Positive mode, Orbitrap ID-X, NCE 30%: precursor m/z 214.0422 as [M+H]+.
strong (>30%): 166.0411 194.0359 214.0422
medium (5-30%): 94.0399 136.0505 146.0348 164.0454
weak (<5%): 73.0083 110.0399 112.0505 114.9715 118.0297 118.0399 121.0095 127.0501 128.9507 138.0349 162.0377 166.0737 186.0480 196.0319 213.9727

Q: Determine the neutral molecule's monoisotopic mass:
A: 213.0350
Q: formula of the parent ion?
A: C8H6F2N3O2+
Q: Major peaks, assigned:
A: 194.0359 C8H5FN3O2+; 166.0411 C7H5FN3O+; 146.0348 C7H4N3O+
Q: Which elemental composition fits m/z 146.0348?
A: C7H4N3O+
Q: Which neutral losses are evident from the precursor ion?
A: FH (hydrogen fluoride) to 194.0359
Q: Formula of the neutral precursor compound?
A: C8H5F2N3O2
Q: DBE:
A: 7
Q: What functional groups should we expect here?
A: carboxylic acid; pyrazole; pyrimidine
Q: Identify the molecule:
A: 7-(difluoromethyl)pyrazolo[1,5-a]pyrimidine-6-carboxylic acid
Q: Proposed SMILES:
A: O=C(O)c1cnc2ccnn2c1C(F)F
